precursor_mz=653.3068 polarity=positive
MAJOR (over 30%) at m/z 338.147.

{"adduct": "[2M+Na]+", "formula": "C17H21N3O3", "fragments": "338.147 C17H21N3NaO3+", "instrument": "Bruker timsTOF Pro 2", "collision_energy": "20 eV", "ccs": "248.4"}
